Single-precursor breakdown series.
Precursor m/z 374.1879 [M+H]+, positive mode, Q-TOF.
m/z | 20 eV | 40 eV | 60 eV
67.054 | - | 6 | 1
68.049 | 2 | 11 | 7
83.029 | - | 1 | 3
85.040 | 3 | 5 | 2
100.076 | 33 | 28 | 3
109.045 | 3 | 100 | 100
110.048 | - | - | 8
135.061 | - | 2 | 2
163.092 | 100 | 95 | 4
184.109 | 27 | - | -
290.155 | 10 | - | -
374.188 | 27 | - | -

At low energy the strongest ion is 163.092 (C11H12F+), but at high energy 109.045 (C7H6F+) outgrows it.
{"formula": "C20H24FN3O3", "smiles": "N1(C(=O)C2(c3cccc(F)c3)CCCC2)CC(OC)CC1c1nnc(C)o1"}
